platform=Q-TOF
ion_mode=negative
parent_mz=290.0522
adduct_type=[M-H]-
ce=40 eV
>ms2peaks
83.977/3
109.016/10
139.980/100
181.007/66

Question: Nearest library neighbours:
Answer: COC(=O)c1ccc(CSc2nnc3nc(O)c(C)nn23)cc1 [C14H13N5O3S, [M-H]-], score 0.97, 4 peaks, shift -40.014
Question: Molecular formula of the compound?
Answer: C12H10FN5OS
Question: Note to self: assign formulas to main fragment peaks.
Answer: 181.007 C5H3N5OS-
Question: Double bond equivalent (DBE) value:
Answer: 10
Question: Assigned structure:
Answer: Cc1nn2c(SCc3cccc(F)c3)nnc2nc1O
Question: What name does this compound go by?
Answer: 3-{[(3-fluorophenyl)methyl]sulfanyl}-6-methyl-[1,2,4]triazolo[4,3-b][1,2,4]triazin-7-ol
